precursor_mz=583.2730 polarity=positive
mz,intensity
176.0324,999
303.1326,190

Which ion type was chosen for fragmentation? [2M+Na]+. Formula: C14H20N2O4. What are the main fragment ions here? 303.1326 C14H20N2NaO4+. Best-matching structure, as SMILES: COc1ccnc(C(=O)N(C)C(CC(C)C)C(=O)O)c1. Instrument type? Bruker timsTOF Pro 2. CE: 40 eV. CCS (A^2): 242.0.
